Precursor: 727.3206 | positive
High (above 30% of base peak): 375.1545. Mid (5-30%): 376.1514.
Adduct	[2M+Na]+
Formula	C18H20N6O2
Precursor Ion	C36H40N12NaO4+
Fragments	375.1545 C18H20N6NaO2+
Instrument	Bruker timsTOF Pro 2
Collision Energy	40 eV
Ccs	259.2
